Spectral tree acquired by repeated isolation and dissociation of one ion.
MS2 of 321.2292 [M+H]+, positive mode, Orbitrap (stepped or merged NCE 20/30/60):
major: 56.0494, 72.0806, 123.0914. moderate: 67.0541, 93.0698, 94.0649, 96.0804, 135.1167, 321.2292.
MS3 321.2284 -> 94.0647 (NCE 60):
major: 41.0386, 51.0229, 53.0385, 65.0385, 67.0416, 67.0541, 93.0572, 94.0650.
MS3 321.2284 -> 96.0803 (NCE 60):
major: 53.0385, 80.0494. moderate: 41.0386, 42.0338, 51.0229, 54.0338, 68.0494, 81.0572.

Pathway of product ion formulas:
C17H29N4O2+ -(C11H21N3O2)-> C6H8N+
C17H29N4O2+ -(C11H19N3O2)-> C6H10N+
FORMULA: C17H28N4O2
SMILES: CC(O)c1cn(C2CN(C(=O)CCCC3CCCCC3)C2)nn1
